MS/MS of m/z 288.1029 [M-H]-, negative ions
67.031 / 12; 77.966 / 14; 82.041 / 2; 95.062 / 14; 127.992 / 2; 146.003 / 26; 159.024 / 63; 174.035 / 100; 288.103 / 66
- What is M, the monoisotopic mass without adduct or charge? 289.1096
- Formulas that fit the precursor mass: C11H19N3O4S (+1.9 ppm), C14H18F3NS (-3.6 ppm), C11H19F4NOS (-7.5 ppm); 35 CHNOPSFCl formulas within 10 ppm
- Molecular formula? C11H19N3O4S
- Formula, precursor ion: C11H18N3O4S-
- What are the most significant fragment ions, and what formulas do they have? 174.035 C5H8N3O2S-, 159.024 C5H7N2O2S-, 146.003 C3H4N3O2S-, 95.062 C5H7N2-, 77.966 NO2S-
- Proposed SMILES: C(C)(C)CC(NS(=O)(=O)c1ccnn1CC)C(=O)O
- Exam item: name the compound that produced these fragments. 2-(1-ethyl-1H-pyrazole-5-sulfonamido)-4-methylpentanoic acid
- MS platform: Bruker timsTOF Pro 2
- Energy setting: 20/40/60 eV combined
- CCS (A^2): 160.2
